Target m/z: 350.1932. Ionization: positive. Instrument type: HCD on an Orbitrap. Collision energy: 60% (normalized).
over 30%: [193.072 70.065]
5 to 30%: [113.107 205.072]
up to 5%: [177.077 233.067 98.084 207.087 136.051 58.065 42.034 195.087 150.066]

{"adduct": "[M+H]+", "formula": "C15H23N7O3", "smiles": "CN1CCN(Cc2nc3c(c(=O)n(C)c(=O)n3C)n2CC(N)=O)CC1", "name": "2-[1,3-dimethyl-8-[(4-methylpiperazin-1-yl)methyl]-2,6-dioxopurin-7-yl]acetamide"}
